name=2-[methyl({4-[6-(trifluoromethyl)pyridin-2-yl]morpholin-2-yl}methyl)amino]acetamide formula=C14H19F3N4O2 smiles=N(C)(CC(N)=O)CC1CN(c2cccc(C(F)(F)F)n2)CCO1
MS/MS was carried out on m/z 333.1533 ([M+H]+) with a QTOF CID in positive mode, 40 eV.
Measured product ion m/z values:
big peaks (> 30 %)	189.0636
mid-size peaks (5–30 %)	127.0869,146.0215,169.0576,175.0481,201.0637,203.0794,243.0745,245.0901
small peaks (≤ 5 %)	173.0328,219.0747
Ion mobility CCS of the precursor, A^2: 165.0
